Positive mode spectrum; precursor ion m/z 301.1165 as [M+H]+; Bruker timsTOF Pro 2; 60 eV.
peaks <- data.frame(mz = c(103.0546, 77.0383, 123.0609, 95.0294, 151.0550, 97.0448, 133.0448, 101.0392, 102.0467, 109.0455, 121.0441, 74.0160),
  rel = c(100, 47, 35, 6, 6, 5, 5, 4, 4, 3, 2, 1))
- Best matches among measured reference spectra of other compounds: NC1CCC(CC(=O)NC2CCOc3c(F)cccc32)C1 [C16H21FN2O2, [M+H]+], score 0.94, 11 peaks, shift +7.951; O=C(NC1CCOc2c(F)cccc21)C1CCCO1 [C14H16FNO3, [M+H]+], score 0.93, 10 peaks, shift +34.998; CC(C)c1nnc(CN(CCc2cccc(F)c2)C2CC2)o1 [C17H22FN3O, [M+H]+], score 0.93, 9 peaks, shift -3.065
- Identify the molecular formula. C14H15F3N2O2
- Assign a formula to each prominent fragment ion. 123.0609 C8H8F+, 103.0546 C8H7+, 77.0383 C6H5+
- Identify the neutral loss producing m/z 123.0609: C6H8F2N2O2
- Predicted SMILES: O=C(NC1CC(F)(F)C1)NC1CCOc2ccc(F)cc21
- Name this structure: 3-(3,3-difluorocyclobutyl)-1-(6-fluoro-3,4-dihydro-2H-1-benzopyran-4-yl)urea
